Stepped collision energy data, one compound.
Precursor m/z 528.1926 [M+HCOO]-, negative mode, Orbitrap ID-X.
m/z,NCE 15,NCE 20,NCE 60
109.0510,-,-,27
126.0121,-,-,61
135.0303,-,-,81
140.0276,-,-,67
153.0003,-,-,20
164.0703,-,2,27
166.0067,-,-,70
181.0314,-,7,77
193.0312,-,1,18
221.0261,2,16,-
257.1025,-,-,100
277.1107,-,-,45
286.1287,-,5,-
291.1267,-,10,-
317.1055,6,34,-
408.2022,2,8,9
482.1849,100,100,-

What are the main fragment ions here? 482.1849 C24H28N5O4S-; 166.0067 C6H4N3OS-; 140.0276 C5H6N3S-; 126.0121 C4H4N3S-
Give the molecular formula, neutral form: C24H29N5O4S
Identify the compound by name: ETHYL 4-[2-({6-[4-(CYCLOPROPYLCARBAMOYL)PIPERIDIN-1-YL]PYRIMIDIN-4-YL}SULFANYL)ACETAMIDO]BENZOATE
In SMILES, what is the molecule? CCOC(=O)c1ccc(NC(=O)CSc2cc(N3CCC(C(=O)NC4CC4)CC3)ncn2)cc1
